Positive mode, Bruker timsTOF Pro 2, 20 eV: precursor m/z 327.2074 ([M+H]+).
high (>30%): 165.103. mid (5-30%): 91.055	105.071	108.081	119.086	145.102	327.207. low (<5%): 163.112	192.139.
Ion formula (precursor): C20H27N2O2+
Interpret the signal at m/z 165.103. C9H13N2O+
Predicted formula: C20H26N2O2
Inferred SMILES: Cc1cccc(NC(=O)CNC(c2ccccc2)C(C)(C)CO)c1
